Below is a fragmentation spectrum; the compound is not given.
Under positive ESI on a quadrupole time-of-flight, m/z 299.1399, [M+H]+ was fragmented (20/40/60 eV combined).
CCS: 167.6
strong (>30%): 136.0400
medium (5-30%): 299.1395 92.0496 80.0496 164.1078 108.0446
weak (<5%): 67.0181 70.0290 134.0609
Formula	C17H18N2O3
Name	5-(2,6-dimethyl-3,4-dihydro-2H-1,4-benzoxazine-4-carbonyl)-2-methyl-1,4-dihydropyridin-4-one
Smiles	c1cc(C)cc2c1OC(C)CN2C(=O)c1c[nH]c(C)cc1=O
